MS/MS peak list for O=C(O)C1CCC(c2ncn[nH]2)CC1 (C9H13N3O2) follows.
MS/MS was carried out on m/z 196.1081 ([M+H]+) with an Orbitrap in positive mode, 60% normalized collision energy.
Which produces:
MEDIUM, 5-30%	67.0540	79.0540	84.0554	108.0555
LARGE, >30%	70.0397	81.0696	96.0554	150.1027
